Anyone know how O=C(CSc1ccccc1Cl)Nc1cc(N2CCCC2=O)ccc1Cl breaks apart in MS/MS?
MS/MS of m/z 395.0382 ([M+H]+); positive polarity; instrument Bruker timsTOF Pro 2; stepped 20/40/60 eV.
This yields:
high:
211.064 [C10H12ClN2O+]
mid:
156.988 [C7H6ClS+]; 176.095 [C10H12N2O+]; 395.039 [C18H17Cl2N2O2S+]
low:
121.077; 155.038 [C7H8ClN2+]; 193.053 [C10H10ClN2+]; 223.064 [C11H12ClN2O+]
